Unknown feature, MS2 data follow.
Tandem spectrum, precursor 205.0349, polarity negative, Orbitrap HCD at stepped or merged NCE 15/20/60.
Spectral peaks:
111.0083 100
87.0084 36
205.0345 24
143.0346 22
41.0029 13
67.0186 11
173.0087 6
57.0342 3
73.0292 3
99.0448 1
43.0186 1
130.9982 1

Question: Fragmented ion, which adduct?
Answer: [M-H]-
Question: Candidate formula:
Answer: C7H10O7
Question: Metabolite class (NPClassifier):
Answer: Fatty acids > Fatty Acids and Conjugates
Question: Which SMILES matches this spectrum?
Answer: COC(=O)CC(O)(CC(=O)O)C(=O)O
Question: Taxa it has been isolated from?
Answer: Opuntia ficus-indica
